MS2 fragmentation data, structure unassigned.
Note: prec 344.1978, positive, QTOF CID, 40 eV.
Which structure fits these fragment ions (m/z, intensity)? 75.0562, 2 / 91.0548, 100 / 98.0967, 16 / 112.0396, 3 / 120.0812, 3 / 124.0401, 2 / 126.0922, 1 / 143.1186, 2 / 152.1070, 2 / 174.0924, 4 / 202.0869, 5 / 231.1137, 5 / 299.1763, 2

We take [M+H]+, so the intact neutral weighs 344.1978 - 1.0073 = 343.1905 Da.
40 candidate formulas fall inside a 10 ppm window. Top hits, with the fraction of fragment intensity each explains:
C12H25N9OS +0.7 ppm, 97%
C19H25N3O3 +2.7 ppm, 100%
C14H26ClN7O +5.2 ppm, 95%
C12H22FN9O2 +7.2 ppm, 97%
Since C19H25N3O3 explains more fragment intensity than any rival, it was chosen (+2.7 ppm, RDBE 9).
MS2 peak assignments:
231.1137 C13H15N2O2+, loss of C6H11NO
202.0869 C12H12NO2+, loss of C7H14N2O
174.0924 C11H12NO+, loss of C8H14N2O2
120.0812 C8H10N+, loss of C11H16N2O3
112.0396 C5H6NO2+, loss of C14H20N2O
98.0967 C6H12N+, loss of C13H14N2O3
91.0548 C7H7+, loss of C12H19N3O3; benzyl/tropylium
Spectrum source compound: NC(=O)CN(C(=O)C1CC(=O)N(Cc2ccccc2)C1)C1CCCC1, C19H25N3O3.
